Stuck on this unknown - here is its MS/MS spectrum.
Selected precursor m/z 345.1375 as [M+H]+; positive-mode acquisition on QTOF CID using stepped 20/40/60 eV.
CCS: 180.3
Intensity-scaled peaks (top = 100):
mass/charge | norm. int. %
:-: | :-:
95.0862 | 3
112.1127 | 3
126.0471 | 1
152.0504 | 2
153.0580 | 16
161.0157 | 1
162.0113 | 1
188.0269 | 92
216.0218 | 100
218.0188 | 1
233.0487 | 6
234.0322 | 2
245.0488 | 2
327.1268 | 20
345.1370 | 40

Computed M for [M+H]+: 345.1375 - 1.0073 = 344.1302
Formula: C19H21ClN2O2, +3.1 ppm, RDBE 10 (one of 72 candidates at 10 ppm).
Can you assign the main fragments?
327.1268 C19H20ClN2O+, loss of water (H2O)
233.0487 C12H10ClN2O+, loss of C7H12O
216.0218 C12H7ClNO+, loss of C7H15NO
188.0269 C11H7ClN+, loss of C8H15NO2
153.0580 C11H7N+, loss of C8H15ClNO2
The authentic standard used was {1-[2-chloro-5-(pyridin-2-yl)benzoyl]-2-ethylpyrrolidin-2-yl}methanol, C19H21ClN2O2, SMILES CCC1(CO)CCCN1C(=O)c1cc(-c2ccccn2)ccc1Cl.
Record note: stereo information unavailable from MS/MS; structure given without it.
